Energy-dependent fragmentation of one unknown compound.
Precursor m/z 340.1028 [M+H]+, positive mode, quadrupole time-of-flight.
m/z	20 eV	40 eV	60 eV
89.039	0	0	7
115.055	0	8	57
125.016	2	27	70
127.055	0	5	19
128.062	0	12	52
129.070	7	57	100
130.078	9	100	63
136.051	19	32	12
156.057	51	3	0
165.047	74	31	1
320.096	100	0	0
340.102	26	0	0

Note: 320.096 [C16H16ClFN3O+] is the top peak at low CE, replaced by 129.070 [C10H9+] once the energy is high.
Fragments: 320.096 C16H16ClFN3O+; 165.047 C10H10Cl+; 156.057 C6H7FN3O+; 136.051 C6H6N3O+; 130.078 C5H9FN3+; 129.070 C10H9+; 127.055 C10H7+; 125.016 C7H6Cl+
Formula: C16H16ClF2N3O
Name: 3-(difluoromethyl)-1-methyl-N-[(1r,3r)-3-(2-chlorophenyl)cyclobutyl]-1H-pyrazole-4-carboxamide
Smiles: Cn1cc(C(=O)NC2CC(c3ccccc3Cl)C2)c(C(F)F)n1
